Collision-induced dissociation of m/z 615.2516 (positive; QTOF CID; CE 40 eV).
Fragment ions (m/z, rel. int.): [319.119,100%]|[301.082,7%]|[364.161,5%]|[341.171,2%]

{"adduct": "[2M+Na]+", "neutral_mass": "296.1307", "formula": "C13H20N4O2S"}
